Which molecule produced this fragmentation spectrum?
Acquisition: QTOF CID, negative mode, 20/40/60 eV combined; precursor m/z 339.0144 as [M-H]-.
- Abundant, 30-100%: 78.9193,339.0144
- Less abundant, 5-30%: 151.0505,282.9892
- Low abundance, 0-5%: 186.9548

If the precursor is [M-H]-, then M = 339.0144 + 1.0073 = 340.0217 Da.
Allowing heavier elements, C14H14BrFN2O2 fits at -1.7 ppm (RDBE 8).
Fragment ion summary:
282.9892 C11H9BrFN2O-, loss of C3H4O
151.0505 C7H7N2O2-, loss of C7H6BrF
78.9193 Br-, loss of C14H13FN2O2; bromide
Interpreted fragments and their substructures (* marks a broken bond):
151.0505 *C(=O)NCc1coc(CC)n1
The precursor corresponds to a C14H14BrFN2O2 species with structure CCc1nc(CNC(=O)c2cc(F)cc(Br)c2C)co1.
